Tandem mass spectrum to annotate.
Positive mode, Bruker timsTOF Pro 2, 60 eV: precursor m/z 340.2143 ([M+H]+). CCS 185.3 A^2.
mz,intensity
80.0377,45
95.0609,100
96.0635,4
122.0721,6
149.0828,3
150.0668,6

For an [M+H]+ ion, the uncharged species has mass 340.2143 - 1.0073 = 339.2070 Da.
Candidates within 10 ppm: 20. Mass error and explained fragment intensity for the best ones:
C16H26FN5O2 -0.1 ppm, 98%
C17H30N3O2P -1.6 ppm, 98%
C19H25N5O +3.3 ppm, 98%
Fragment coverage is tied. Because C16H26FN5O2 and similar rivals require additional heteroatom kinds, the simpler C19H25N5O is chosen (+3.3 ppm; RDBE 10).
MS2 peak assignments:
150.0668 C7H8N3O+, loss of C12H18N2
149.0828 C7H9N4+, loss of C12H17NO
122.0721 C6H8N3+, loss of C13H18N2O
80.0377 C4H4N2+, loss of C15H22N3O
Fragment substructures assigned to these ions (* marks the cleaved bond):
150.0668 *C(=O)c1cnc(N(C)C)cn1
122.0721 *c1cnc(N(C)C)cn1
80.0377 *c1cnc(*)cn1
All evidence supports C19H25N5O with the connectivity CCC1CN(c2ccccc2)CCN1C(=O)c1cnc(N(C)C)cn1.
